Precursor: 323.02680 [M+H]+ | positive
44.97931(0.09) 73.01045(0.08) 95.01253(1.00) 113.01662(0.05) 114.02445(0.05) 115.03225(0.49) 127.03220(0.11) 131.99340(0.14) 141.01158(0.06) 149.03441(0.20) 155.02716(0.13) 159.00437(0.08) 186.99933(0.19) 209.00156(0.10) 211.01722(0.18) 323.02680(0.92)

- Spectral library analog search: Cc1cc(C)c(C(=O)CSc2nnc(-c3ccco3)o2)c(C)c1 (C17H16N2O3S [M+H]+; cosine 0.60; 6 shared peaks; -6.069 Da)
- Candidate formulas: C12H10N4O3S2 (+0.3 ppm), C11H10Cl2F2N4O (-1.4 ppm), C9H11N2O9P (-2.2 ppm), C7H10F4N4O2S2 (+4.3 ppm), C11H14O7S2 (+4.4 ppm); 56 CHNOPSFCl formulas within 5 ppm
- Composition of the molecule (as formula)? C12H10N4O3S2
- Can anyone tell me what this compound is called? 2-[[5-(furan-2-yl)-1,3,4-oxadiazol-2-yl]sulfanyl]-N-(4-methyl-1,3-thiazol-2-yl)acetamide
- Please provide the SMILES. Cc1csc(NC(=O)CSc2nnc(-c3ccco3)o2)n1
- Which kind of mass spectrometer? Orbitrap ID-X, MSn scans merged into one pseudo-MS2
- Energy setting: NCE 15/20/30/40/60 merged
